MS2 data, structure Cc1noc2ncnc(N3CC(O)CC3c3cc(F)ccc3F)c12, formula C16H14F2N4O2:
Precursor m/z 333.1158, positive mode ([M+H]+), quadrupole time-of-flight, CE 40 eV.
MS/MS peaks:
107.025:25 127.036:10[C7H5F2+] 136.051:10 138.067:14 145.046:12 149.044:34 153.052:10[C9H7F2+] 163.062:13[C7H7N4O+] 164.045:10 164.069:16 165.052:11[C10H7F2+] 165.078:16[C7H9N4O+] 166.062:21 180.063:12[C10H8F2N+] 187.063:11 193.073:25[C8H9N4O2+] 204.063:10 229.058:34 257.053:40 284.064:100[C15H8F2N3O+]
